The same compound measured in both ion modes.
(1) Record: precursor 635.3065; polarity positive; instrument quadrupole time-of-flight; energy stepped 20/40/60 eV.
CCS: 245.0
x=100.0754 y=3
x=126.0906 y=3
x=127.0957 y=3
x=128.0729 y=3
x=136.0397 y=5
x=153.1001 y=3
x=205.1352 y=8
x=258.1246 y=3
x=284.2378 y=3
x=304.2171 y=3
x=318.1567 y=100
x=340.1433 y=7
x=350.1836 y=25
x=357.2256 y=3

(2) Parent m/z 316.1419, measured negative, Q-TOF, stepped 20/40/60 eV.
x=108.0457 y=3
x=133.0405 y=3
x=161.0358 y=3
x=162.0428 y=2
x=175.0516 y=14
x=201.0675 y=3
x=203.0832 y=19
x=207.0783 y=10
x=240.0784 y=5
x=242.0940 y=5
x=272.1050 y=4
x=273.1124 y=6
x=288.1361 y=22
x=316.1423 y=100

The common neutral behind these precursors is 317.1496 from 635.3065 as [2M+H]+, 317.1492 from 316.1419 as [M-H]-.
FORMULA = C15H19N5O3
FRAGMENTS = from the [M-H]- precursor, 207.0783 C10H11N2O3-, 203.0832 C11H11N2O2-, 175.0516 C9H7N2O2-, 161.0358 C8H5N2O2-, 108.0457 C6H6NO-
SMILES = COC1CN(C(=O)c2cc(C)nc(O)c2)CC1c1cn(C)nn1
